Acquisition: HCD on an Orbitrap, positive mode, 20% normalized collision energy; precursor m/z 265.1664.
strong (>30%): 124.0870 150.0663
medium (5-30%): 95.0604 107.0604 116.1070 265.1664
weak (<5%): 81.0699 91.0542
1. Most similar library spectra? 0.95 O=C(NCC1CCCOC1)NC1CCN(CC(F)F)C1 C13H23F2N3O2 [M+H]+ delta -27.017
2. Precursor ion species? [M+H]+
3. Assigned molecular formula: C13H20N4O2
4. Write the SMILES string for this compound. O=C(NCCc1cnccn1)NC1CCC(O)CC1
